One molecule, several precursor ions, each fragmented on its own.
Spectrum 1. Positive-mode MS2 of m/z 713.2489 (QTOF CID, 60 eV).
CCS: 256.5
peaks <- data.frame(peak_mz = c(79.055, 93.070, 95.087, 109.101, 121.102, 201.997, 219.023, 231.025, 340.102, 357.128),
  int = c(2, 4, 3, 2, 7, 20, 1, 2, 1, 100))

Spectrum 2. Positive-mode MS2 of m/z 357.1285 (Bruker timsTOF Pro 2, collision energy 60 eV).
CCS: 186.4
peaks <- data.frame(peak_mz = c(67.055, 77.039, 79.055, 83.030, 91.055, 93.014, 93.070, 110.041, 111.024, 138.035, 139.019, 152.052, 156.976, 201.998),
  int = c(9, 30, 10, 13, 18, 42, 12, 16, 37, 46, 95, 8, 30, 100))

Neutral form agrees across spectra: 356.1208 from 713.2489 as [2M+H]+, 356.1212 from 357.1285 as [M+H]+.
1. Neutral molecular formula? C16H21FN2O4S
2. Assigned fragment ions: from the [2M+H]+ precursor, 357.128 C16H22FN2O4S+, 201.997 C7H5FNO3S+, 95.087 C7H11+, 93.070 C7H9+
3. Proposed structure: CC1N(C(=O)c2ccc(S(N)(=O)=O)c(F)c2)CCC12CCOCC2
